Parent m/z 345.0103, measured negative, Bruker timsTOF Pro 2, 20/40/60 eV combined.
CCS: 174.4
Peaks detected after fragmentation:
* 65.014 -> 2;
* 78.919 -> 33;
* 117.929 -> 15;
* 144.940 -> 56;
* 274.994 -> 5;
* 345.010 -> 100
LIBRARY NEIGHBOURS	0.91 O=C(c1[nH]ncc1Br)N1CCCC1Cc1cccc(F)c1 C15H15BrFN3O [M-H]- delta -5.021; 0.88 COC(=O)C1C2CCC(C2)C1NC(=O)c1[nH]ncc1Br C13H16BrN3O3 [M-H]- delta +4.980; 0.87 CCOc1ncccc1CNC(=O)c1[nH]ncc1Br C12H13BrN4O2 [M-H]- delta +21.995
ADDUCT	[M-H]-
FORMULA	C13H11BrN6O
FRAGMENTS	144.940 C3H2BrN2-, 78.919 Br-
DIAGNOSTIC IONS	78.919 = bromide
SMILES	Cn1cnnc1-c1cccc(NC(=O)c2[nH]ncc2Br)c1
